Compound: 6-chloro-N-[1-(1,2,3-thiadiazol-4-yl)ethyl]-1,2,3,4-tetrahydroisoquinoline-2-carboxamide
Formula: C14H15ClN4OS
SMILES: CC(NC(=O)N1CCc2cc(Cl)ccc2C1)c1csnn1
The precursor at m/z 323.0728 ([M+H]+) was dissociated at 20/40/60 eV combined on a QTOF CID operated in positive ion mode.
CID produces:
dominant [> 30 %] | 168.058 [C9H11ClN+] 176.026 [C10H7ClN+] 194.037 [C10H9ClNO+]
intermediate [5–30 %] | 85.011 115.055 [C9H7+] 116.062 [C9H8+] 130.066 [C9H8N+] 139.031 [C8H8Cl+] 140.050 [C10H6N+] 141.057 [C10H7N+] 151.031 [C9H8Cl+] 156.023 [C5H6N3OS+] 159.068 211.064 [C10H12ClN2O+] 323.073 [C14H16ClN4OS+]
minor [≤ 5 %] | 103.055 [C8H7+] 117.061 132.057 149.016 [C9H6Cl+] 158.061 [C10H8NO+]
